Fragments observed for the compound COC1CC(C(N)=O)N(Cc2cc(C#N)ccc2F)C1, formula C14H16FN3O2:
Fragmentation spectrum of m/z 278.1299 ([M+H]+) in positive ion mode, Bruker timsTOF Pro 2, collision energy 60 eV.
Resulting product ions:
LARGE [above 30% of base peak]:
134.041	107.030
